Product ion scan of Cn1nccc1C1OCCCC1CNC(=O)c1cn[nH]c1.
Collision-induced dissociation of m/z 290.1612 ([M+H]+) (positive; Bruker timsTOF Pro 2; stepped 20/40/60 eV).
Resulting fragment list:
High, over 30%: 95.0248 [C4H3N2O+], 167.1187 [C9H15N2O+], 179.1186 [C10H15N2O+]
Mid, 5 to 30%: 95.0618 [C5H7N2+], 121.0773 [C7H9N2+], 290.1615 [C14H20N5O2+]
Low, up to 5%: 94.0660 [C6H8N+], 135.0925 [C8H11N2+]
CCS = 168.3
